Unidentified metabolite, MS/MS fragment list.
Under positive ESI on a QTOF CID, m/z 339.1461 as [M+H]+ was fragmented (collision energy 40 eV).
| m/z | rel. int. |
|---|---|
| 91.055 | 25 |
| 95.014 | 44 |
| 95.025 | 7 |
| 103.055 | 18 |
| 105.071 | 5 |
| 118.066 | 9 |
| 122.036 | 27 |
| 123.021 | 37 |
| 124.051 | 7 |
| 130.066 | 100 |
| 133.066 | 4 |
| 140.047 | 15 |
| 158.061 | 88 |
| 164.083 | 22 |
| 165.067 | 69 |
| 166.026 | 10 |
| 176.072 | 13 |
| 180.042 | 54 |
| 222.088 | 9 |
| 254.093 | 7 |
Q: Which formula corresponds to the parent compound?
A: C18H18N4O3
Q: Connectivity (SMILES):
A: CCCn1nc(C(=O)Nc2cc(-c3ccc(C)cc3)no2)ccc1=O
